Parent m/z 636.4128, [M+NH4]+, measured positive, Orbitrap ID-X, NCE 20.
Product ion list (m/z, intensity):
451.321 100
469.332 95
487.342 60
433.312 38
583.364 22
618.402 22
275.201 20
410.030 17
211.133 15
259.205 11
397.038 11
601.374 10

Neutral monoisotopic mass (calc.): 618.3768. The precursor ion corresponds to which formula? C35H58NO9+. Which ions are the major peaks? 583.364 C35H51O7+; 487.342 C30H47O5+; 469.332 C30H45O4+; 451.321 C30H43O3+; 433.312 C30H41O2+; 275.201 C18H27O2+; 259.205 C18H27O+; 211.133 C12H19O3+. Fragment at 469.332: C30H45O4+. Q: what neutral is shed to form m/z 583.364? H7NO2. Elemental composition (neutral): C35H54O9. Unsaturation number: 9. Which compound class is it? Cycloartanols and derivatives. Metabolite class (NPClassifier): Terpenoids > Triterpenoids > Cycloartane triterpenoids. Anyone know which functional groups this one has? alcohol; glycoside; steroid-type tetracycle. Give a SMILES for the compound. CC1CC2OC3(OC2C(C)(C)O)C1C1(C)CCC24CC25CCC(OC2OCC(O)C(O)C2O)C(C)(C)C5CC=C4C1(C)C3O.
